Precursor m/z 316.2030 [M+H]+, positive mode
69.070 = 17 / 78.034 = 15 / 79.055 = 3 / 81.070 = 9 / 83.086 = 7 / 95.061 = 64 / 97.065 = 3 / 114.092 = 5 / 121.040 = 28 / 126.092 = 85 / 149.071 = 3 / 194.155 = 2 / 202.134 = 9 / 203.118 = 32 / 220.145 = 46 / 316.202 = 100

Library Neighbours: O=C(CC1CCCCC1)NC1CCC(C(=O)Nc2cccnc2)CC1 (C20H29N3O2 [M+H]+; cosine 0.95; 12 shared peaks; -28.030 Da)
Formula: C18H25N3O2
Smiles: O=C(Nc1cccnc1)C1CCC(NC(=O)C2CCCC2)CC1
Instrument: Bruker timsTOF Pro 2
Collision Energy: 20/40/60 eV combined
Ccs: 181.5
